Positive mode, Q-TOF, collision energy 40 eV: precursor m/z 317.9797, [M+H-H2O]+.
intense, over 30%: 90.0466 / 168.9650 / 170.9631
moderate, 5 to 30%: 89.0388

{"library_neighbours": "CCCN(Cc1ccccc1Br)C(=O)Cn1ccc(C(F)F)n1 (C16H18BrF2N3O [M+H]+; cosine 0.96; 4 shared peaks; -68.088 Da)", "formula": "C11H14BrNO4S", "fragments": "168.9650 C7H6Br+, 90.0466 C7H6+, 89.0388 C7H5+", "smiles": "Cc1ccc(Br)cc1S(=O)(=O)NCCCC(=O)O", "name": "4-(5-bromo-2-methylbenzenesulfonamido)butanoic acid"}
